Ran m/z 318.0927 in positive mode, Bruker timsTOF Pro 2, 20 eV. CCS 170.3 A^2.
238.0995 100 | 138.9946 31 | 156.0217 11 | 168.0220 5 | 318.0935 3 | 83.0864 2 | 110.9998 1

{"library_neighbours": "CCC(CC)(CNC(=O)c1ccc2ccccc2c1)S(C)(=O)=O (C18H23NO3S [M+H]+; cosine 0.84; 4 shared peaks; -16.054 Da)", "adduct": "[M+H]+", "neutral_mass": "317.0852", "candidate_formulas": "C11H14F2N5O2P (+0.3 ppm), C14H20ClNO3S (+0.6 ppm), C13H9F2N7O (+5.5 ppm); 60 CHNOPSFCl formulas within 10 ppm", "formula": "C14H20ClNO3S", "precursor_ion": "C14H21ClNO3S+", "fragments": "238.0995 C13H17ClNO+, 156.0217 C7H7ClNO+, 138.9946 C7H4ClO+", "smiles": "c1ccc(Cl)cc1C(=O)NCC(CC)(CC)S(C)(=O)=O"}
